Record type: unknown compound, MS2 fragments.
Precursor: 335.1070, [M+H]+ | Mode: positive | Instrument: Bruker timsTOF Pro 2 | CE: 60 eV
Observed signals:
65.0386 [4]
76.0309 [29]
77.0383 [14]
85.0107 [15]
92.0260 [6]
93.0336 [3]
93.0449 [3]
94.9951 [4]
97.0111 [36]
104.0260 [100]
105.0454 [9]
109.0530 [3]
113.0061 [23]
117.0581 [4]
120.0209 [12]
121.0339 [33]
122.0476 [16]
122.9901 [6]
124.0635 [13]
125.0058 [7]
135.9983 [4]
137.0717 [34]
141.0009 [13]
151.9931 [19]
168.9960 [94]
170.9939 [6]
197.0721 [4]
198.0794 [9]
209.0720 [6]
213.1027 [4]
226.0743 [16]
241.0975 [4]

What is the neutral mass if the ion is [M+H]+? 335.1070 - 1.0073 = 334.0997 Da.
The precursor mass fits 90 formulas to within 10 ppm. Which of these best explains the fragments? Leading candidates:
C13H19FN2O5S -0.4 ppm, 88%
C15H16FN4O2P +0.7 ppm, 76%
C9H18N8O2S2 +0.9 ppm, 90%
C16H18N2O4S +3.0 ppm, 93%
C14H20F2N2OS2 +3.6 ppm, 89%
Top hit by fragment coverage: C16H18N2O4S [+3.0 ppm, RDBE 9]
Main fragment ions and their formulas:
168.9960 C7H5O3S+, loss of C9H14N2O
137.0717 C7H9N2O+, loss of C9H10O3S
104.0260 C7H4O+, loss of C9H15N2O3S
97.0111 C5H5S+, loss of C11H14N2O4
76.0309 C6H4+, loss of C10H15N2O4S
Pieces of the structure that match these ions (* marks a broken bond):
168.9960 *C(=O)c1ccccc1S(*)(=O)=O
137.0717 *N(C)c1ccc(OC)nc1
104.0260 *C(=O)c1ccccc1*
76.0309 *c1ccccc1*
Candidate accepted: CCS(=O)(=O)c1ccccc1C(=O)N(C)c1ccc(OC)nc1, C16H18N2O4S.
